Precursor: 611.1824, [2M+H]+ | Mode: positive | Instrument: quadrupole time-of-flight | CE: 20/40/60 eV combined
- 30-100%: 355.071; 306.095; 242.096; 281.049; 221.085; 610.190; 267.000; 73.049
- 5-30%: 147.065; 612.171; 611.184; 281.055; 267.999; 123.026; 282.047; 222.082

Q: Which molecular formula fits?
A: C16H16FNO2S
Q: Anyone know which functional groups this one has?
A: amide, benzene ring, aryl fluoride
Q: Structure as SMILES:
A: Cc1c(CS(C)=O)cccc1NC(=O)c1cccc(F)c1
Q: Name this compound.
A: 3-fluoro-N-[3-(methanesulfinylmethyl)-2-methylphenyl]benzamide
